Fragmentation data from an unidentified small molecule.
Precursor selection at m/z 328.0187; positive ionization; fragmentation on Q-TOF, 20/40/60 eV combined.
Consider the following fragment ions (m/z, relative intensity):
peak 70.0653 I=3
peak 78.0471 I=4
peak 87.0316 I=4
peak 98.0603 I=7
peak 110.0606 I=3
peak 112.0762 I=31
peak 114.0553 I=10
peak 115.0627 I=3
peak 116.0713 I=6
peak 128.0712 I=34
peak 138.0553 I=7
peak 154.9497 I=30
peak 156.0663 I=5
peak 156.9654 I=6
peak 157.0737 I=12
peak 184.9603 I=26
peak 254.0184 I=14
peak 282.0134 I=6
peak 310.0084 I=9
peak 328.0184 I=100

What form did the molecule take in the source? [M+H]+
Formula: C13H14BrNO4
Identify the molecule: 1-[2-(3-bromophenoxy)acetyl]pyrrolidine-3-carboxylic acid
Best-matching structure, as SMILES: C1C(C(=O)O)CCN1C(=O)COc1cccc(Br)c1
